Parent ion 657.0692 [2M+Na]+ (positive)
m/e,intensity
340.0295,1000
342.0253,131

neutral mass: 317.0392
formula: C12H15NO5S2
precursor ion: C24H30N2NaO10S4+
instrument: Bruker timsTOF Pro 2
collision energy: 20 eV
ccs: 238.9
